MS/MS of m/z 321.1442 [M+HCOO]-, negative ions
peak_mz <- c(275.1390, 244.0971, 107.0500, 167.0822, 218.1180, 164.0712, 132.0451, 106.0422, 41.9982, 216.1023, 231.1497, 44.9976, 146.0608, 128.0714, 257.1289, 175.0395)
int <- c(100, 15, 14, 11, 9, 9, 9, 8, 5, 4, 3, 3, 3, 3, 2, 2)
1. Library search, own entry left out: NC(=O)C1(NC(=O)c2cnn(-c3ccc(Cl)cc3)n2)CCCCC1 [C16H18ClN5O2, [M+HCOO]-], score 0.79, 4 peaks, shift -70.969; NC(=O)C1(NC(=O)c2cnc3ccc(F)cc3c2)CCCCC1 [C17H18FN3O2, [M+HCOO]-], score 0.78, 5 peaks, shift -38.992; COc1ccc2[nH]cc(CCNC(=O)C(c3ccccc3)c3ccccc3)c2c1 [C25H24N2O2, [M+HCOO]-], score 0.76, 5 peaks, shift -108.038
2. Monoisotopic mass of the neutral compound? 276.1474
3. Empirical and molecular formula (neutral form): C15H20N2O3
4. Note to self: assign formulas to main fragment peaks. 275.1390 C15H19N2O3-; 244.0971 C14H14NO3-; 218.1180 C13H16NO2-; 167.0822 C8H11N2O2-; 107.0500 C7H7O-
5. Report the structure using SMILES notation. CNC(=O)C1CCCCN1C(=O)c1ccc(C)c(O)c1
6. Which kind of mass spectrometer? Orbitrap ID-X, MSn scans merged into one pseudo-MS2
7. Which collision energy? merged NCE 15/20/40/60
